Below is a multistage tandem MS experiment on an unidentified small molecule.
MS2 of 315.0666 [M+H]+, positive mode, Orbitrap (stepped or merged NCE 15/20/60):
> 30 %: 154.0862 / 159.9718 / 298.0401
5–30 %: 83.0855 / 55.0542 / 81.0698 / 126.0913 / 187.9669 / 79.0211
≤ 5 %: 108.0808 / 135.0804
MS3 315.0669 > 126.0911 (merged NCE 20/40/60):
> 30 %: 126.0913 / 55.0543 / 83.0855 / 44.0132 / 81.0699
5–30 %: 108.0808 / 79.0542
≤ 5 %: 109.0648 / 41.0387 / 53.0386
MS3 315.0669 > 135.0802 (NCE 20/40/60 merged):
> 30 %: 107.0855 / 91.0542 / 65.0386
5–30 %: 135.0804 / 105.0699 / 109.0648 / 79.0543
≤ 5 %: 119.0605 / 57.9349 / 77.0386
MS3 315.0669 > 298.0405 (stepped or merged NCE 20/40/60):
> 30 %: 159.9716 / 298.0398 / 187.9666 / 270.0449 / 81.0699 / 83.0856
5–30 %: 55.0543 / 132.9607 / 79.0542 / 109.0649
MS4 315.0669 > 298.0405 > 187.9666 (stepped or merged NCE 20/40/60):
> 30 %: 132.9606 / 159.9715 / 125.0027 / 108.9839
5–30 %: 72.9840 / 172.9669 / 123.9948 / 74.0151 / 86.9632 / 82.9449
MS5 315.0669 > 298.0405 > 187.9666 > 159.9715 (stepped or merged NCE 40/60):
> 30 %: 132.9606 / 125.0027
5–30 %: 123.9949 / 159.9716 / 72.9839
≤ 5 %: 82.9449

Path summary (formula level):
C14H17Cl2N2O2+ -(C7H5Cl2NO)-> C7H12NO+
C14H17Cl2N2O2+ -(H3N)-> C14H14Cl2NO2+ -(C7H10O)-> C7H4Cl2NO+ -(CO)-> C6H4Cl2N+
Q: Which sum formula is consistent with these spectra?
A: C14H16Cl2N2O2
Q: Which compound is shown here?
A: Lu AF21934
Q: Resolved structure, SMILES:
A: NC(=O)C1CCCCC1C(=O)Nc1ccc(Cl)c(Cl)c1
